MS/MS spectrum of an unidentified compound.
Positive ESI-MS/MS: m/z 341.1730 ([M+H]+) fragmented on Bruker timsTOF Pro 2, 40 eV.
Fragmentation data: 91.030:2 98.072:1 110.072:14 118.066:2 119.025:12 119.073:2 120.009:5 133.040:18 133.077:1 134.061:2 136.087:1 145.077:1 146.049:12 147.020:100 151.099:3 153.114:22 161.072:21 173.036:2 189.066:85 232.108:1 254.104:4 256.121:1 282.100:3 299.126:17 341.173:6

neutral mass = 340.1648
precursor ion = C17H21N6O2+
fragments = 189.066 C10H9N2O2+, 153.114 C7H13N4+, 147.020 C7H3N2O2+
formula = C17H20N6O2
rdbe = 11
groups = amide, pyridine
smiles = CCCc1noc2ncc(C(=O)N3CCn4c(CC)nnc4C3)cc12
